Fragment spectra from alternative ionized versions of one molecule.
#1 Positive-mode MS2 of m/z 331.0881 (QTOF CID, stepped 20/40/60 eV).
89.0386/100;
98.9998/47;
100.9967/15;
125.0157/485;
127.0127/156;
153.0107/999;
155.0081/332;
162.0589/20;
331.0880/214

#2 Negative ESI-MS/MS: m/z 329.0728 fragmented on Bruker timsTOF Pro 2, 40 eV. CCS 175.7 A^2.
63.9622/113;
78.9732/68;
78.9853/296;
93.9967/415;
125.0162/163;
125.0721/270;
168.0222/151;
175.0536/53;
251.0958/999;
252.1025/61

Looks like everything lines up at 330.0808 from 331.0881 as [M+H]+, 330.0801 from 329.0728 as [M-H]- neutral.
Question: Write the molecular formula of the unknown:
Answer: C14H19ClN2O3S
Question: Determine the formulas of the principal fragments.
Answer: from the [M+H]+ precursor, 153.0107 C8H6ClO+, 125.0157 C7H6Cl+, 89.0386 C7H5+
Question: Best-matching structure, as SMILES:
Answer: N1(S(C)(=O)=O)CCC(CNC(=O)c2ccc(C)c(Cl)c2)C1
Question: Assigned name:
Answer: 3-chloro-N-[(1-methanesulfonylpyrrolidin-3-yl)methyl]-4-methylbenzamide
